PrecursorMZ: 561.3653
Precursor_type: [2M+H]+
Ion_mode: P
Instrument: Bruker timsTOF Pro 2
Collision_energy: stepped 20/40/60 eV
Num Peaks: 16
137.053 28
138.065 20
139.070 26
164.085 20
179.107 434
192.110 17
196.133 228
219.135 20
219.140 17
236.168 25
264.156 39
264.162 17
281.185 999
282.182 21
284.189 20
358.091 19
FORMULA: C15H24N2O3
FRAGMENTS: 281.185 C15H25N2O3+, 196.133 C11H18NO2+, 179.107 C11H15O2+
GROUPS: amide; methoxy; primary amine; benzene ring
SMILES: COc1ccc(CC(C)NC(=O)C(C)(C)N)cc1OC
NAME: 2-amino-N-[1-(3,4-dimethoxyphenyl)propan-2-yl]-2-methylpropanamide
